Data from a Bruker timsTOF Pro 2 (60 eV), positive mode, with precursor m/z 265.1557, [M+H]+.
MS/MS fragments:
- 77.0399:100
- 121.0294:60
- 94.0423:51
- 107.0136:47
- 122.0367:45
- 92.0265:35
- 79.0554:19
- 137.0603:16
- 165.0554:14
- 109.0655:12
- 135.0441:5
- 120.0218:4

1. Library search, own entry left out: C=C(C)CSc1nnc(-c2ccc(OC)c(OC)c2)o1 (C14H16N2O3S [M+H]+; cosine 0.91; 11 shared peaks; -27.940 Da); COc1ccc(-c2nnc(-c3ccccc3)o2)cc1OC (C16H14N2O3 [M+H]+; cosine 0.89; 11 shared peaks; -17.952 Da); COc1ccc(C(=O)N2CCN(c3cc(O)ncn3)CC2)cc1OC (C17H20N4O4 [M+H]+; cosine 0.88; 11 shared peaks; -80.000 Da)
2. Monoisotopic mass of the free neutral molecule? 264.1474
3. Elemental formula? C14H20N2O3
4. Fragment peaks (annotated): 121.0294 C7H5O2+, 94.0423 C6H6O+, 77.0399 C6H5+
5. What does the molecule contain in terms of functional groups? amide; methoxy; primary amine; benzene ring; pyrrolidine
6. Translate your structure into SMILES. COc1ccc(C(=O)N2CCC(CN)C2)cc1OC
7. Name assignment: 1-[1-(3,4-dimethoxybenzoyl)pyrrolidin-3-yl]methanamine
